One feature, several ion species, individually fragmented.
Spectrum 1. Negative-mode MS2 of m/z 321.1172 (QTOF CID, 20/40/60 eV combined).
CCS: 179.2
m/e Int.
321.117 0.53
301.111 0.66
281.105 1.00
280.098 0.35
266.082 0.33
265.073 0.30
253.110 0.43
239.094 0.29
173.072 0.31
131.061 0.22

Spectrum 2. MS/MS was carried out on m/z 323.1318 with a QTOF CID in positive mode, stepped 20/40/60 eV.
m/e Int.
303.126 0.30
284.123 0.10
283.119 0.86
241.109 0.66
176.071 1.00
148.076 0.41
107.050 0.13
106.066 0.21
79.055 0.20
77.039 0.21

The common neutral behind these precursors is 322.1245 from 321.1172 as [M-H]-, 322.1245 from 323.1318 as [M+H]+.
formula: C15H16F2N4O2
fragments: from the [M-H]- precursor, 301.111 C15H14FN4O2-; 281.105 C15H13N4O2-; 266.082 C14H10N4O2-; 253.110 C14H13N4O-; 173.072 C10H9N2O-
smiles: CC(=O)Nc1cc(C(=O)Nc2cnn(C)c2C(F)F)ccc1C
name: N-[5-(difluoromethyl)-1-methyl-1H-pyrazol-4-yl]-3-acetamido-4-methylbenzamide
